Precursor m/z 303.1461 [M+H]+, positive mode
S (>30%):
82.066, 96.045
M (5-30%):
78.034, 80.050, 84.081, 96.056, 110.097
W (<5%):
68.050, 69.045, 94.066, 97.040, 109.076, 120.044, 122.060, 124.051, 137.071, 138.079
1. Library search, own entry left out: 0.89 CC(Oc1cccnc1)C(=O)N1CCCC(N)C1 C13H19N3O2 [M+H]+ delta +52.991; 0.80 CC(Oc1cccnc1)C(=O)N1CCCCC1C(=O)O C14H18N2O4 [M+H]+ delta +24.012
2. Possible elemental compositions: C15H18N4O3 (+3.1 ppm), C9H19N8O2P (+6.5 ppm), C10H18F4N4O2 (+7.4 ppm), C12H22N4O3S (-8.1 ppm); 32 CHNOPSFCl formulas within 10 ppm
3. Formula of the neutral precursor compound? C15H18N4O3
4. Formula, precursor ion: C15H19N4O3+
5. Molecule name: 1-[2-(1,2,4-oxadiazol-3-yl)piperidin-1-yl]-2-(pyridin-3-yloxy)propan-1-one
6. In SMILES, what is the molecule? CC(Oc1cccnc1)C(=O)N1CCCCC1c1ncon1
7. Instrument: Bruker timsTOF Pro 2
8. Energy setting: 60 eV
9. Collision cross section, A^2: 165.9
